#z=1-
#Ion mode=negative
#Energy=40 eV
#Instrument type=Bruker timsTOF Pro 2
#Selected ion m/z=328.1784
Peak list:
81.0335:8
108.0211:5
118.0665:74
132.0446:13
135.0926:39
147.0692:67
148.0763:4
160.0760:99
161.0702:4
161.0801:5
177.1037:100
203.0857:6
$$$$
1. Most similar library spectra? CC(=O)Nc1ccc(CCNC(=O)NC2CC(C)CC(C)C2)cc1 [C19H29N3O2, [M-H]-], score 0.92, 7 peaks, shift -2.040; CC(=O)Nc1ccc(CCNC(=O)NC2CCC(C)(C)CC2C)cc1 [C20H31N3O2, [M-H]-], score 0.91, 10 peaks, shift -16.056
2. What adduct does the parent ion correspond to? [M-H]-
3. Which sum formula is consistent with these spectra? C17H23N5O2
4. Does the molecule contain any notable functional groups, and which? amide; urea; benzene ring; pyrazole
5. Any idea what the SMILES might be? CC(=O)Nc1ccc(CCNC(=O)Nc2cnn(C(C)C)c2)cc1
